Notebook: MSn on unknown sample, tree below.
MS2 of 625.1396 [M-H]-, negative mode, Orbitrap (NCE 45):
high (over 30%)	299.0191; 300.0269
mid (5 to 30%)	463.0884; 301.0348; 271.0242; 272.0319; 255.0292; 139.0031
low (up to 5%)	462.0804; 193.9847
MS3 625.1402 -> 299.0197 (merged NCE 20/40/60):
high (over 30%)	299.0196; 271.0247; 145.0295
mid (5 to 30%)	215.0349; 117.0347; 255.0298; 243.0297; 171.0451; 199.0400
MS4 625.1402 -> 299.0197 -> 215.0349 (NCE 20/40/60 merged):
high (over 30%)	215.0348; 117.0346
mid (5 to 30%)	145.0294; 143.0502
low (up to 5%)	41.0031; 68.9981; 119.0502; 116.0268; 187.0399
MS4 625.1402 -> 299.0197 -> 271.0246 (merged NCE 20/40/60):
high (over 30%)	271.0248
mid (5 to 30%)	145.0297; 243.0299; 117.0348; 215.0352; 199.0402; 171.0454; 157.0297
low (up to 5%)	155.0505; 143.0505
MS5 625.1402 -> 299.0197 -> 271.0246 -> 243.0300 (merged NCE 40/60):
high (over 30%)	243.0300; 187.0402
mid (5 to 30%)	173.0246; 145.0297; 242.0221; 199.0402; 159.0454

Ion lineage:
C27H29O17- -(C12H22O10)-> C15H7O7- -(CO)-> C14H7O6- -(CO)-> C13H7O5-
FORMULA	C27H30O17
SMILES	C1(O)C(O)C(CO)OC(Oc2c(O)cc(O)c3c(=O)c(OC4OC(CO)C(O)C(O)C4O)c(-c4ccc(O)cc4)oc23)C1O
NAME	Linocinamarin
REPORTED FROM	Rhodiola rosea
